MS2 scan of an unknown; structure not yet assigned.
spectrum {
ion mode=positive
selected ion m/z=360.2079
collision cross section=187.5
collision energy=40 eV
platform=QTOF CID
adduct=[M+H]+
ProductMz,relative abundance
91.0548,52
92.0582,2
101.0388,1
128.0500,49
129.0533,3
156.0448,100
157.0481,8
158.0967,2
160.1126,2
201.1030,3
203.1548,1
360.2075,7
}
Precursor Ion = C23H26N3O+
Diagnostic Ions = 91.0548 = benzyl/tropylium
Formula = C23H25N3O
Rdbe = 13
Smiles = C(c1ccccc1)N1CCC(N(CC)C(=O)c2cncc3ccccc23)C1
